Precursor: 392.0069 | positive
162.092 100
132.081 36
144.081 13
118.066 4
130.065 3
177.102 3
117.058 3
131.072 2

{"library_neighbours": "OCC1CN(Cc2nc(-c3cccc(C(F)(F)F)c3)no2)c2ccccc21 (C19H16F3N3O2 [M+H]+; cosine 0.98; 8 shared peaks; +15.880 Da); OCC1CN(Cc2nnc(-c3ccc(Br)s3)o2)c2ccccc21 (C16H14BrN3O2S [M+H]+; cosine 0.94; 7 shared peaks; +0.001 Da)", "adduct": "[M+H]+", "formula": "C16H14BrN3O2S", "smiles": "OCC1CN(Cc2nc(-c3cc(Br)cs3)no2)c2ccccc21", "instrument": "Bruker timsTOF Pro 2", "collision_energy": "40 eV", "ccs": "184.7"}
